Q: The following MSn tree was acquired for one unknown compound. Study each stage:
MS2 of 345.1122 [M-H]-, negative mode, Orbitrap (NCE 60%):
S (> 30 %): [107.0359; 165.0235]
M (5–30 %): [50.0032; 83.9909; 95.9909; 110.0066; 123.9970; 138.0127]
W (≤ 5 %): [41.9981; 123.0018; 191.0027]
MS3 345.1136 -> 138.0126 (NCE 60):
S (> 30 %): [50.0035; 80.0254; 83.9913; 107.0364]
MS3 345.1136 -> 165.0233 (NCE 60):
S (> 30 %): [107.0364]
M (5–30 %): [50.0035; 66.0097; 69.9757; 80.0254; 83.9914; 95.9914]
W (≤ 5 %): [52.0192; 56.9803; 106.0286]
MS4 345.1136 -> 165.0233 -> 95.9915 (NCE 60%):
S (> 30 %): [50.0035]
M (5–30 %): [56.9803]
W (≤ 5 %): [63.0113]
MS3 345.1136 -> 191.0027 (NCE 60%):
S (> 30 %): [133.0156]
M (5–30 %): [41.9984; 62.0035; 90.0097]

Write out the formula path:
C15H17N6O2S- -(C9H12N2O2)-> C6H5N4S-
C15H17N6O2S- -(C8H14N2O)-> C7H3N4OS-
Q: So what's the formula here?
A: C15H18N6O2S
Q: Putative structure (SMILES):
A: O=C1CCC(NC(=O)Nc2cn[nH]c2-c2nccs2)C2(CCC2)N1
